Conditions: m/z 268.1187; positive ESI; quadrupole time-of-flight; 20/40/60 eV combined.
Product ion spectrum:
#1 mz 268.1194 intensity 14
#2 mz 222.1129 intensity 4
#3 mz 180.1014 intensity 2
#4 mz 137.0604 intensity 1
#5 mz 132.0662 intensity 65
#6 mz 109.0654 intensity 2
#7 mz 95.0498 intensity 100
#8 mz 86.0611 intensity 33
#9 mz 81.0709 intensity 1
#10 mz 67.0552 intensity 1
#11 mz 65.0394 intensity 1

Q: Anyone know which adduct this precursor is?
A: [M+H]+
Q: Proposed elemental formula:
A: C13H17NO5
Q: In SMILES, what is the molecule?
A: Cc1ccc(CCC(=O)N2CCOC(C(=O)O)C2)o1
